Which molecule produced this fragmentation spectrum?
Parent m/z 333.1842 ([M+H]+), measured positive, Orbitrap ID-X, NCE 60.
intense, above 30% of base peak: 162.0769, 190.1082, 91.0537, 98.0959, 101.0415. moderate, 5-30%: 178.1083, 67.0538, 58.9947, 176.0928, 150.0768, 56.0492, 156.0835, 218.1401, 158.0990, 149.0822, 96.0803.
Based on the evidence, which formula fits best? C16H24N6S. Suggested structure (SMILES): C1CCN(c2ncnc3c2ncn3C)CCN1C1CCSCC1.
